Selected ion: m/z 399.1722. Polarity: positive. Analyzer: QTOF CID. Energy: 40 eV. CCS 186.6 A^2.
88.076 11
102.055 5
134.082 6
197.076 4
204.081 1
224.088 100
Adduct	[M+H]+
Formula	C22H23FN2O4
Fragments	224.088 C15H11FN+, 134.082 C5H12NO3+, 102.055 C4H8NO2+, 88.076 C4H10NO+
Smiles	COCC(C)(NC(=O)CCc1c(-c2ccc(F)cc2)[nH]c2ccccc12)C(=O)O
